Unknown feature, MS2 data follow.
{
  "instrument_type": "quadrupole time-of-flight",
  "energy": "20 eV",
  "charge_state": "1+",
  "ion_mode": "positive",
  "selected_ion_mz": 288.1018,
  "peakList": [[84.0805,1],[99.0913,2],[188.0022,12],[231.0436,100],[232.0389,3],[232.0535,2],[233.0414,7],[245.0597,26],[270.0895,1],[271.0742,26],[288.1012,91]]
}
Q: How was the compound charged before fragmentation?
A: [M+H]+
Q: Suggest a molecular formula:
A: C11H17N3O4S
Q: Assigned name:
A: N-methyl-5-(3-methylpiperazine-1-carbonyl)furan-2-sulfonamide
Q: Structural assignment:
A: CNS(=O)(=O)c1ccc(C(=O)N2CCNC(C)C2)o1
